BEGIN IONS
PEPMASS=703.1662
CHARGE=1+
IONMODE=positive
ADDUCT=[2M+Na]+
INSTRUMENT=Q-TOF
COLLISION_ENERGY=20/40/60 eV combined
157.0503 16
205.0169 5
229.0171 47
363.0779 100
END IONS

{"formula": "C18H16N2O3S"}
